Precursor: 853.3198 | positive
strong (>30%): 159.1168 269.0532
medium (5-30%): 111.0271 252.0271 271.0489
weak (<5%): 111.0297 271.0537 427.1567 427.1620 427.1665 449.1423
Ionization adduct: [2M+H]+
Which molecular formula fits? C22H26N4OS2
What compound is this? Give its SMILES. CC(NC(=O)CSc1nncn1CCc1cccs1)c1ccc2c(c1)CCCC2
Instrument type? Bruker timsTOF Pro 2
Collision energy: 60 eV
Collision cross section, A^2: 286.3
